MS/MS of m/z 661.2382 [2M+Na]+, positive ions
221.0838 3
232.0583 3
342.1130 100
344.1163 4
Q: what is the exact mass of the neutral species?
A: 319.1242
Q: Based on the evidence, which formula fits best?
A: C17H21NO3S
Q: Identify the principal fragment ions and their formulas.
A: 342.1130 C17H21NNaO3S+
Q: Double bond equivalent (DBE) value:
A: 8
Q: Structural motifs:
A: amide, sulfone, benzene ring, pyrrolidine
Q: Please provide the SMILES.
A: O=C(Cc1cccc(C2CC2)c1)N1CC2CS(=O)(=O)CC2C1
Q: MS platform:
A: Bruker timsTOF Pro 2
Q: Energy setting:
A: 60 eV
Q: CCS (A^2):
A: 239.0
